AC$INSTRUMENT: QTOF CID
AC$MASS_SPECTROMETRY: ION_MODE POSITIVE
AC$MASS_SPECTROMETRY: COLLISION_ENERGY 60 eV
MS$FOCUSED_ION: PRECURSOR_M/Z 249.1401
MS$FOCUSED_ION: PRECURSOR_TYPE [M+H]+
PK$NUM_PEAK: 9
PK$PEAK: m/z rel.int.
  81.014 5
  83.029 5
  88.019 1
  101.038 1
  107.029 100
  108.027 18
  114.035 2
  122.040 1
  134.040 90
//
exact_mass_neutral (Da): 248.1325
Determine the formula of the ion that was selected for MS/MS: C14H18FN2O+
Which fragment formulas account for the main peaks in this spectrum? 134.040 C8H5FN+; 107.029 C7H4F+
Annotation, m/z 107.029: C7H4F+
What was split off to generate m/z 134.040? C6H13NO
Composition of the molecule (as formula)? C14H17FN2O
Structural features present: tertiary amine; nitrile; benzene ring; morpholine; aryl fluoride
2D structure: c1cc(F)c(CN2CCOCC2(C)C)cc1C#N
